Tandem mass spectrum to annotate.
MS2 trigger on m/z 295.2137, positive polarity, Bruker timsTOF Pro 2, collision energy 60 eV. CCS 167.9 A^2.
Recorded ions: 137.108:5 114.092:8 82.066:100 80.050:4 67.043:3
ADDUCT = [M+H]+
FORMULA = C15H26N4O2
SMILES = COC1CC(C(=O)NCCc2c(C)nn(C)c2C)N(C)C1
NAME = (2S,4S)-4-methoxy-1-methyl-N-[2-(1,3,5-trimethyl-1H-pyrazol-4-yl)ethyl]pyrrolidine-2-carboxamide
